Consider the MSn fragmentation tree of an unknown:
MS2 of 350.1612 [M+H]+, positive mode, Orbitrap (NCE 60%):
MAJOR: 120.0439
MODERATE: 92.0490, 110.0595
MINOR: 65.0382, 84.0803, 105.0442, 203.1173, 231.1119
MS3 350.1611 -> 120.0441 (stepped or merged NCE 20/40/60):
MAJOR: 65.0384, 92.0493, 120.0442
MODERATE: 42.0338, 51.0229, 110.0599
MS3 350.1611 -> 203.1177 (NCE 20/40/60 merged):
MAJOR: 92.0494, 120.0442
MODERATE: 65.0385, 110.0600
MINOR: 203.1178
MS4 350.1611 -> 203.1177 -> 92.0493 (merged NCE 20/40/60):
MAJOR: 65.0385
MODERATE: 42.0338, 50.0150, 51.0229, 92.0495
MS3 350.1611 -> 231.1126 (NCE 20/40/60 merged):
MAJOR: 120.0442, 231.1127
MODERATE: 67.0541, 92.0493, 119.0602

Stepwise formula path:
C19H20N5O2+ -(C12H14N4O)-> C7H6NO+
C19H20N5O2+ -(C7H5N3O)-> C12H15N2O+ -(C6H9NO)-> C6H6N+
What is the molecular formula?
C19H19N5O2
Write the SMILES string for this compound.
Cc1ccc(C(=O)N2CCCCC2c2nc(-c3cccnc3)no2)cn1
